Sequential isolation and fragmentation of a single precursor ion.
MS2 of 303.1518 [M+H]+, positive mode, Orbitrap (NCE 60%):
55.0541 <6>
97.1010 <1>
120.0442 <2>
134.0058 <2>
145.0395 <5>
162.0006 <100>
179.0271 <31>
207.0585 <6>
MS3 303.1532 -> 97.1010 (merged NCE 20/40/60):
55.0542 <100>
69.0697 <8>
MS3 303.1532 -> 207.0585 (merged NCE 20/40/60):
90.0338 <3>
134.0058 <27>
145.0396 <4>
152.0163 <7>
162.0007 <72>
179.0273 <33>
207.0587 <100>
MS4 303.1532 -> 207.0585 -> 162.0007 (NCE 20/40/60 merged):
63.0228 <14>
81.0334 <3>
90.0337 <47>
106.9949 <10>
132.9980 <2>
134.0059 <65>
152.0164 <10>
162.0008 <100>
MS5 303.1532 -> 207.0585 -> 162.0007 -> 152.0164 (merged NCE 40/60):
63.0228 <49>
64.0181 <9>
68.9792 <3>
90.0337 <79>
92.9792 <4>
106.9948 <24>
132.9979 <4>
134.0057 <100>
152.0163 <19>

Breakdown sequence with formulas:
C17H23N2OS+ -(C10H10N2OS)-> C7H13+
C17H23N2OS+ -(C7H12)-> C10H11N2OS+ -(C2H7N)-> C8H4NOS+
{"formula": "C17H22N2OS", "smiles": "CCSc1nc2ccccc2c(=O)n1C1CCC(C)CC1"}
